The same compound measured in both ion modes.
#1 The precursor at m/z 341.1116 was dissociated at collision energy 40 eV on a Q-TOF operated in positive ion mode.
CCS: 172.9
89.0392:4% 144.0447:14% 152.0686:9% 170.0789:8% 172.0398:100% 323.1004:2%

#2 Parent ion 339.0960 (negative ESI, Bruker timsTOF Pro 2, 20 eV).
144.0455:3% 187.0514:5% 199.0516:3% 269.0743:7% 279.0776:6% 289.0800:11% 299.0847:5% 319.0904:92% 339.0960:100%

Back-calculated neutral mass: 340.1043 from 341.1116 as [M+H]+, 340.1033 from 339.0960 as [M-H]-.
{"formula": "C16H15F3N2O3", "fragments": "from the [M-H]- precursor, 319.0904 C16H13F2N2O3-, 299.0847 C16H12FN2O3-, 289.0800 C15H11F2N2O2-, 279.0776 C16H11N2O3-, 187.0514 C10H7N2O2-", "smiles": "O=C(c1c[nH]c(=O)c2ccccc12)N1CCC(C(F)(F)F)C1CO"}
